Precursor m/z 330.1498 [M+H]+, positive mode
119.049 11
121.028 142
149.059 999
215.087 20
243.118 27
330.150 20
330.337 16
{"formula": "C19H20FNO3", "fragments": "149.059 C9H9O2+, 121.028 C7H5O2+", "smiles": "CCOc1ccc(C(=O)N2CCOC(c3cccc(F)c3)C2)cc1", "instrument": "Orbitrap ID-X", "collision_energy": "30% (normalized)"}
